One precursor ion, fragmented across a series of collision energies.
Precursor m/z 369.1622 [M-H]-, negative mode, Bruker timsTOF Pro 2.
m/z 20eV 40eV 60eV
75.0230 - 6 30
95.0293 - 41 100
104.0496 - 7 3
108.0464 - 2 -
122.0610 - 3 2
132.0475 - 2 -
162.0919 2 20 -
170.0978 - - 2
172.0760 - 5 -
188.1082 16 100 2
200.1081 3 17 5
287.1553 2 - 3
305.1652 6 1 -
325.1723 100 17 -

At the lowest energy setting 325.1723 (C20H22FN2O-) is the base peak; at the highest, 95.0293 (C6H4F-) is.
1. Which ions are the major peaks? 325.1723 C20H22FN2O-; 200.1081 C13H14NO-; 188.1082 C12H14NO-; 162.0919 C10H12NO-; 95.0293 C6H4F-; 75.0230 C6H3-
2. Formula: C21H23FN2O3
3. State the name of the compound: (2S)-2-({1-[(3-fluorophenyl)methyl]piperidin-3-yl}formamido)-2-phenylacetic acid
4. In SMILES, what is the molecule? O=C(NC(C(=O)O)c1ccccc1)C1CCCN(Cc2cccc(F)c2)C1
